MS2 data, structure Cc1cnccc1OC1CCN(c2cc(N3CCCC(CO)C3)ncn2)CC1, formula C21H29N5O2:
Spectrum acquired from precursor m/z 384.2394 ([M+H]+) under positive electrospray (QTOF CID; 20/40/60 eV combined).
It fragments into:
above 30% of base peak: m/z 221.141,275.188
5-30%: m/z 247.156,384.240
below 5%: m/z 203.130
Collision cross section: 203.6
